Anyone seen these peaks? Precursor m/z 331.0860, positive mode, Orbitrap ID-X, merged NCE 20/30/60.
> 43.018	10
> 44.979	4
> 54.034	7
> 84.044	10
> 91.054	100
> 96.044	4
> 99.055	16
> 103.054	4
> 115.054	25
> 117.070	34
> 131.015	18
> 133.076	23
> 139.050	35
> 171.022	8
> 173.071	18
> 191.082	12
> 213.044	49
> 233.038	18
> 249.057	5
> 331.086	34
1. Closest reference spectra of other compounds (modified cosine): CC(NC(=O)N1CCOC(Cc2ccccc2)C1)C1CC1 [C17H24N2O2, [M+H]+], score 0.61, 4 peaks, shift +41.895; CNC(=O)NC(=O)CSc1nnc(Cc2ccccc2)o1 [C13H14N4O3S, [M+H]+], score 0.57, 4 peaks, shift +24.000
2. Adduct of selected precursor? [M+H]+
3. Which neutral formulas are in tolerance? C15H20ClO4P (-0.2 ppm), C15H14N4O3S (+0.2 ppm), C9H15N8O2PS (+3.3 ppm); 42 CHNOPSFCl formulas within 5 ppm
4. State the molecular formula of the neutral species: C15H14N4O3S
5. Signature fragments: 91.054 = benzyl/tropylium
6. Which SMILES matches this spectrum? c1(Cc2nnc(SCC(=O)Nc3cc(C)on3)o2)ccccc1
